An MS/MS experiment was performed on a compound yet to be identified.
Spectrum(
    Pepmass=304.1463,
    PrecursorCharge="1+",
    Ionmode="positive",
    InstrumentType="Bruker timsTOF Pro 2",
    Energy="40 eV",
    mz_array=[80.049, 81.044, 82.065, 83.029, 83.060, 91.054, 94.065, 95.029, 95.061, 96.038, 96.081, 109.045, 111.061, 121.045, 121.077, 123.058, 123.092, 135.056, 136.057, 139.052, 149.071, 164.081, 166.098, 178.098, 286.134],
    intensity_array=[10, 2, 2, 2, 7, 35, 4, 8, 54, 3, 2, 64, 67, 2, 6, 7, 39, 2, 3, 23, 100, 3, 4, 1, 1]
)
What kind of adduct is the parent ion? [M+H]+. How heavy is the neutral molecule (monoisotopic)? 303.1383. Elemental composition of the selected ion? C16H19FN3O2+. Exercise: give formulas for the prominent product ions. 149.071 C8H9N2O+; 111.061 C7H8F+; 109.045 C7H6F+. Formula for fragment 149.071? C8H9N2O+. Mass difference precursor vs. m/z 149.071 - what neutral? C8H10FNO. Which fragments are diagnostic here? 109.045 = fluorobenzyl, 91.054 = benzyl/tropylium. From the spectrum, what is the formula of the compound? C16H18FN3O2. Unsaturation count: 9. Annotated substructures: amide, alcohol, benzene ring, pyrazole, aryl fluoride. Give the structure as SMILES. Cn1nc(C2CC2)cc1C(=O)NCc1ccc(CO)c(F)c1. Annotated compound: 3-cyclopropyl-N-{[3-fluoro-4-(hydroxymethyl)phenyl]methyl}-1-methyl-1H-pyrazole-5-carboxamide.
